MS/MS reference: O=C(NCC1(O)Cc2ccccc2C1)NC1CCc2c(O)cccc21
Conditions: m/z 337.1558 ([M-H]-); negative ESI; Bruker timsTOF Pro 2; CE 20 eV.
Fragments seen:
(99.019,2%) / (131.051,15%) / (148.077,8%) / (162.092,79%) / (174.056,30%) / (188.072,6%) / (191.083,44%) / (231.078,74%) / (319.146,97%) / (337.158,100%)
Ion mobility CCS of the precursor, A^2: 179.3
